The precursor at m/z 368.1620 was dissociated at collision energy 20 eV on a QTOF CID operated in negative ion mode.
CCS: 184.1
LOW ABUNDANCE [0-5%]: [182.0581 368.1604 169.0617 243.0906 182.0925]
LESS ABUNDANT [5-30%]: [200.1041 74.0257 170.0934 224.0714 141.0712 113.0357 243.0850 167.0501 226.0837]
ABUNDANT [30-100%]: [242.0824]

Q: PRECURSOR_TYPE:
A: [M-H]-
Q: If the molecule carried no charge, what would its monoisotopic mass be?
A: 369.1689
Q: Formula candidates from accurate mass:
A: C20H23N3O4 (+1.1 ppm), C12H24F5N3O4 (+1.6 ppm), C18H25F2N3OS (+1.7 ppm), C16H29ClFNO5 (-6.9 ppm); 67 CHNOPSFCl formulas within 10 ppm
Q: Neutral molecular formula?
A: C20H23N3O4
Q: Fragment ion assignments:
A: 224.0714 C14H10NO2-, 200.1041 C8H14N3O3-, 170.0934 C7H12N3O2-, 141.0712 C11H9-, 113.0357 C4H5N2O2-
Q: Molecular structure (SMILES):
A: CNC(=O)C1COCCN1C(=O)CNC(=O)Cc1cccc2ccccc12
